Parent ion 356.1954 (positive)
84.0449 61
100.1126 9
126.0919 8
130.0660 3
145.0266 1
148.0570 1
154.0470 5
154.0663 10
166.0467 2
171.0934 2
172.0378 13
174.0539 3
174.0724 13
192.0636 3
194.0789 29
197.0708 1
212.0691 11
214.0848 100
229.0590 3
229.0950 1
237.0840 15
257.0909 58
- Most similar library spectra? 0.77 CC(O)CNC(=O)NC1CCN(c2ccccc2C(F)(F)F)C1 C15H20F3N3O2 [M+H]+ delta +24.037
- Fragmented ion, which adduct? [M+H]+
- Neutral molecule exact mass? 355.1871
- Candidate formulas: C18H24F3N3O (+2.7 ppm), C8H22F5N9O (+3.9 ppm), C16H29N5S2 (+4.7 ppm); 41 CHNOPSFCl formulas within 10 ppm
- Anyone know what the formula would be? C18H24F3N3O
- Report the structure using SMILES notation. CC(C)N(C(=O)NC1CCN(c2ccccc2C(F)(F)F)C1)C1CC1
- Instrument: Bruker timsTOF Pro 2
- Collision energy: 40 eV
- Collision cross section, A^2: 177.4
